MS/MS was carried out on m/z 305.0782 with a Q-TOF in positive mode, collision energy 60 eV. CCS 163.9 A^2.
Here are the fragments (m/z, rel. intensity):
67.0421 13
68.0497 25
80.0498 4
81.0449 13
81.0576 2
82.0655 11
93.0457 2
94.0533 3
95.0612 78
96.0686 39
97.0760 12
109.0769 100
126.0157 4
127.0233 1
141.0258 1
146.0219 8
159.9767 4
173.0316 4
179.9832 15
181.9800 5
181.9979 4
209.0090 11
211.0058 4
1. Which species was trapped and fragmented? [M+H]+
2. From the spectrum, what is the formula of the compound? C12H12ClF3N4
3. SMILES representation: FC(F)(F)c1cnc(NCCc2cncn2C)c(Cl)c1
